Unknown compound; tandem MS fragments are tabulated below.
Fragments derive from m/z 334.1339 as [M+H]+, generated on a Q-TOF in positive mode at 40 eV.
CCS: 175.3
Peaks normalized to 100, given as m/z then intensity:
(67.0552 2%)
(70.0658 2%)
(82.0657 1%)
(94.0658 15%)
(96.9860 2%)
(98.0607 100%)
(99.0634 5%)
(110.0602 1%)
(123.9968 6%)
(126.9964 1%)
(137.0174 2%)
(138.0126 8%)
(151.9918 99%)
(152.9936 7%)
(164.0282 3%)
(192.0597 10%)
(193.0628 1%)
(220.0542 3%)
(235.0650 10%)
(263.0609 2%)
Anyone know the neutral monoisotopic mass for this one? 333.1259
Ion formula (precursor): C15H20N5O2S+
Label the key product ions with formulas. 151.9918 C5H2N3OS+, 98.0607 C5H8NO+, 94.0658 C6H8N+
Suggest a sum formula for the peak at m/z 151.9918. C5H2N3OS+
Q: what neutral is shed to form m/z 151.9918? C10H18N2O
Fingerprint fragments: 70.0658 = pyrrolinium (proline/pyrrolidine immonium)
Formula: C15H19N5O2S
What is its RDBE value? 9
What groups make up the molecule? urea; piperidine; pyrrolidine; thiazole
Structure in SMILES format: O=C(N1CCCC1)N1CCCC(c2nc(-c3cscn3)no2)C1
So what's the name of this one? 1-(pyrrolidine-1-carbonyl)-3-[3-(1,3-thiazol-4-yl)-1,2,4-oxadiazol-5-yl]piperidine
